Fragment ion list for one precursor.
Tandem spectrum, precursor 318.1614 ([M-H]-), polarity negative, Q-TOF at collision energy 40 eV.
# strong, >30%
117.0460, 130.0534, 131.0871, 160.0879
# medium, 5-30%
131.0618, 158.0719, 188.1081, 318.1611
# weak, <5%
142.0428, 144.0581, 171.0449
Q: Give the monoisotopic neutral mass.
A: 319.1685
Q: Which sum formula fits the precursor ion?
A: C20H20N3O-
Q: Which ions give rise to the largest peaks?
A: 188.1081 C12H14NO-, 160.0879 C9H10N3-, 131.0871 C10H11-, 130.0534 C8H6N2-, 117.0460 C7H5N2-
Q: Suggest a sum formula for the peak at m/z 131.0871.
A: C10H11-
Q: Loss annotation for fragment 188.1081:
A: C8H6N2
Q: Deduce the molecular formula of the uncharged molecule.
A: C20H21N3O
Q: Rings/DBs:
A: 12
Q: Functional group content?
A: amide; benzene ring; imidazole
Q: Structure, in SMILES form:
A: Cc1cccc(C2(C(=O)N(C)Cc3nc4ccccc4[nH]3)CC2)c1
